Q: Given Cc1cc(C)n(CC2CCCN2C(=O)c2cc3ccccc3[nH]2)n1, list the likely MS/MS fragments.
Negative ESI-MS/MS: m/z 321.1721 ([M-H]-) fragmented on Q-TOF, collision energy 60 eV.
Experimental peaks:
95.061	100
116.049	41
117.045	6
